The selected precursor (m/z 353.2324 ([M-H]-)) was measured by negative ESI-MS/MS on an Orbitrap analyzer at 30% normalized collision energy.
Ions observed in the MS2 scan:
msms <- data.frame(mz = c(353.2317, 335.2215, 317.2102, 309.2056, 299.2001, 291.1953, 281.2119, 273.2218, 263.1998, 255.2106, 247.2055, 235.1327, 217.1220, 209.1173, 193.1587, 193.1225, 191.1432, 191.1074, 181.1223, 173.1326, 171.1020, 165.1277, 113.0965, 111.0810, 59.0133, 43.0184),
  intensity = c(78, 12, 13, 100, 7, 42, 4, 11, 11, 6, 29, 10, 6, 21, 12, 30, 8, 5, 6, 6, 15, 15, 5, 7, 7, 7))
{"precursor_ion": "C20H33O5-", "formula": "C20H34O5", "groups": "carboxylic acid; alcohol", "smiles": "CCCCCC(O)C=CC1C(O)CC(O)C1CC=CCCCC(=O)O", "name": "(Z)-7-[(1R,3R,5S)-3,5-dihydroxy-2-[(E,3S)-3-hydroxyoct-1-enyl]cyclopentyl]hept-5-enoic acid"}
